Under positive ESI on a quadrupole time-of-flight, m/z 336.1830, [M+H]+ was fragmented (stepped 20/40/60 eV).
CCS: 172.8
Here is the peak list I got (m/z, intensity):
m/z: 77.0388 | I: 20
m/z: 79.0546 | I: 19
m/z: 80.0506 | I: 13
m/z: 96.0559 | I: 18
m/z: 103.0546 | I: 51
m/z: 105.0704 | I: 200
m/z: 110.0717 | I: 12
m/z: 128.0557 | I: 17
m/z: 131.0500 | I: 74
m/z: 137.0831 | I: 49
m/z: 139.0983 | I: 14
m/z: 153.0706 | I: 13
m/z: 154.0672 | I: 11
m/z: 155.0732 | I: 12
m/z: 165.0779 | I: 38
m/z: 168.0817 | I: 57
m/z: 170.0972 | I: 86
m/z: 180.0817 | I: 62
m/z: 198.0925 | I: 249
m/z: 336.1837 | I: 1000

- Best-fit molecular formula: C19H21N5O
- Structure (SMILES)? Cc1nnc2n1CCN(C(=O)c1cccn1CCc1ccccc1)C2
- Identify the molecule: 2-{3-methyl-5H,6H,7H,8H-[1,2,4]triazolo[4,3-a]pyrazine-7-carbonyl}-1-(2-phenylethyl)-1H-pyrrole
